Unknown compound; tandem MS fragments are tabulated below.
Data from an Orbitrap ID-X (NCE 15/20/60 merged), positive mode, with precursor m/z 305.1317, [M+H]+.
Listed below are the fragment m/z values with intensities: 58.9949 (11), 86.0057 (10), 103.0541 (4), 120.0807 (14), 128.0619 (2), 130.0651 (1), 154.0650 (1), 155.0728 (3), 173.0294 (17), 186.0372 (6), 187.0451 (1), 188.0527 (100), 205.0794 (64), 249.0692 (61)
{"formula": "C16H20N2O2S", "smiles": "O(C(=O)NC(Cc1ccccc1)c1nccs1)C(C)(C)C"}
